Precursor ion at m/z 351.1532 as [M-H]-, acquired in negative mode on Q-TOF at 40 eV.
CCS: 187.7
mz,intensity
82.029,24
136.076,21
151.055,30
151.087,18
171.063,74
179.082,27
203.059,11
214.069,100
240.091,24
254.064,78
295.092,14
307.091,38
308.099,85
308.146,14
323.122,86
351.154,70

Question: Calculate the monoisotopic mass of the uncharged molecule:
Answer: 352.1598
Question: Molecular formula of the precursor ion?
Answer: C18H21F2N2O3-
Question: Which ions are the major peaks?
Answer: 323.122 C16H17F2N2O3-; 308.099 C15H14F2N2O3-; 307.091 C15H13F2N2O3-; 240.091 C14H12N2O2-; 214.069 C10H10F2NO2-; 179.082 C9H11N2O2-; 171.063 C9H9F2O-; 82.029 C4H4NO-
Question: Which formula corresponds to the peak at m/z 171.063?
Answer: C9H9F2O-
Question: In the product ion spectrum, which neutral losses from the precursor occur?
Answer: C2H4 (ethylene) to 323.122
Question: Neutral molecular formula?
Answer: C18H22F2N2O3
Question: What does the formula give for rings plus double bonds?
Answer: 8
Question: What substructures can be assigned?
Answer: amide, lactam, benzene ring
Question: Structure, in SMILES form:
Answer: Cc1cc(C(=O)NC2CCC(=O)NC23CCC3)cc(C)c1OC(F)F
Question: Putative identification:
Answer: 4-(difluoromethoxy)-3,5-dimethyl-N-{6-oxo-5-azaspiro[3.5]nonan-9-yl}benzamide
